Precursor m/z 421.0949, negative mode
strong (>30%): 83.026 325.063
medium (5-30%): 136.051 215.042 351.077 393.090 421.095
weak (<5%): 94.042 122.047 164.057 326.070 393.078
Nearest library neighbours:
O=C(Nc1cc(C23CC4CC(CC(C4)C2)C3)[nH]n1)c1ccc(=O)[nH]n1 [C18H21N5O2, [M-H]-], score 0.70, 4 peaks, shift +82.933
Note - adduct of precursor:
[M-H]-
Which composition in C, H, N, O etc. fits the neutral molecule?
C18H20Cl2N6O2
Fragment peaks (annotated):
351.077 C17H12ClN6O-, 325.063 C14H15Cl2N4O-, 215.042 C11H13Cl2-, 94.042 C4H4N3-, 83.026 C3H3N2O-
Which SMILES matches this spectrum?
C(C)C(CC)(NC(=O)c1cn(Cc2noc(C)n2)nn1)c1ccc(Cl)c(Cl)c1
MS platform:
Bruker timsTOF Pro 2
Collision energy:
20/40/60 eV combined
CCS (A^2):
208.7
